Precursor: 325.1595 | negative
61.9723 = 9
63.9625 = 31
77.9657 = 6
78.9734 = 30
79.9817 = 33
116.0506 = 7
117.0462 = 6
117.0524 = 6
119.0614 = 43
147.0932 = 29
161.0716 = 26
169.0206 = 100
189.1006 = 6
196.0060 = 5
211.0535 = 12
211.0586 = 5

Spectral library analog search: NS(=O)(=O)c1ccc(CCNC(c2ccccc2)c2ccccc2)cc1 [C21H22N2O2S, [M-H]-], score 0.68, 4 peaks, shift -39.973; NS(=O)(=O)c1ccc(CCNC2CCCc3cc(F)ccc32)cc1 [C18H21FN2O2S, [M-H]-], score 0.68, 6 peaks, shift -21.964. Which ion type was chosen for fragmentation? [M-H]-. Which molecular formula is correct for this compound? C16H26N2O3S. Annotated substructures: amide, sulfonamide, benzene ring. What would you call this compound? N-ethyl-N-(2-ethylbutyl)-2-(4-sulfamoylphenyl)acetamide. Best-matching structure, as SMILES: O=S(N)(=O)c1ccc(CC(=O)N(CC)CC(CC)CC)cc1. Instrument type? Bruker timsTOF Pro 2. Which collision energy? 60 eV. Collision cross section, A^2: 185.3.
